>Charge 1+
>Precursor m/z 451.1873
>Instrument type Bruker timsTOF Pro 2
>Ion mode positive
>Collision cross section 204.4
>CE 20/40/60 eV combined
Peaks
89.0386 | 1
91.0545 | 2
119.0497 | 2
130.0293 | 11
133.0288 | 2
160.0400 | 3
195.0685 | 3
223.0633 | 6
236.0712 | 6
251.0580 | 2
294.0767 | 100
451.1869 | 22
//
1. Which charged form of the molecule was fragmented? [M+H]+
2. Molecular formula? C25H26N2O6
3. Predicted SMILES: CCOC(=O)C1CCCN(C(=O)c2cc(CN3C(=O)c4ccccc4C3=O)ccc2OC)C1
